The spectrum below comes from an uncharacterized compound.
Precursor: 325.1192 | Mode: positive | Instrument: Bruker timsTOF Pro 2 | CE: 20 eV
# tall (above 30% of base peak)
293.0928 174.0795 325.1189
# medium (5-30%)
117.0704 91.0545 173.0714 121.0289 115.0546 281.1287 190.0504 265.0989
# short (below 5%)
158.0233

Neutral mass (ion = [M+H]+): 325.1192 - 1.0073 = 324.1119 Da.
Even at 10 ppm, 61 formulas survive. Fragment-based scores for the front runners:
C15H17FN2O5 -0.7 ppm, 100%
C11H16N8O2S +0.7 ppm, 100%
C18H16N2O4 +2.8 ppm, 100%
C13H17ClN6O2 +5.5 ppm, 100%
C12H17N6O3P +6.0 ppm, 100%
Candidate C18H16N2O4 preferred (+2.8 ppm, RDBE 12); candidates such as C15H17FN2O5 achieve the same coverage only with more heteroatom kinds.
Main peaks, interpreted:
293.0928 C17H13N2O3+, loss of methanol (CH4O)
281.1287 C17H17N2O2+, loss of carbon dioxide (CO2)
265.0989 C16H13N2O2+, loss of C2H4O2
174.0795 C10H10N2O+, loss of C8H7O3
173.0714 C10H9N2O+, loss of C8H8O3
121.0289 C7H5O2+, loss of C11H12N2O2
91.0545 C7H7+, loss of C11H10N2O4; benzyl/tropylium
These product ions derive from COC(=O)c1ccc(OCc2nnc(Cc3ccccc3)o2)cc1, molecular formula C18H16N2O4.
